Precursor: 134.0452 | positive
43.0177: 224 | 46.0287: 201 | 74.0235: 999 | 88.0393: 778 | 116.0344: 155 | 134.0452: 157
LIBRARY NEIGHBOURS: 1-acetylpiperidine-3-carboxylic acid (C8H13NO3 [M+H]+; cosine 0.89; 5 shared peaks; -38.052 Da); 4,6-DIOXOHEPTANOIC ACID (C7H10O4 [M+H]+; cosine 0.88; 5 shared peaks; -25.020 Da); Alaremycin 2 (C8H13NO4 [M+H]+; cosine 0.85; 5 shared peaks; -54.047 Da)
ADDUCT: [M+H]+
NEUTRAL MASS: 133.0375
CANDIDATE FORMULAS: C4H7NO4 (+3.1 ppm)
FORMULA: C4H7NO4
RDBE: 2
NP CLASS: Amino acids and Peptides / Small peptides
GROUPS: carboxylic acid; primary amine
SMILES: NC(CC(=O)O)C(=O)O
NAME: L-aspartic acid
INSTRUMENT: Orbitrap ID-X, MSn scans merged into one pseudo-MS2
COLLISION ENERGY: NCE 15/20/40/60 merged
